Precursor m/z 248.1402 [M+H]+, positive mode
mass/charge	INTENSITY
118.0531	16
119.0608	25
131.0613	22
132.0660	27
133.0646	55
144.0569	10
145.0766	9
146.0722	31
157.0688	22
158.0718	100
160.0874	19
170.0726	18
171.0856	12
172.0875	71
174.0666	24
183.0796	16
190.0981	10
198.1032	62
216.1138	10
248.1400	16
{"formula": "C13H17N3O2", "smiles": "COC1CC(CO)N(c2nc3ccccc3[nH]2)C1", "instrument": "Bruker timsTOF Pro 2", "collision_energy": "40 eV", "ccs": "155.6"}
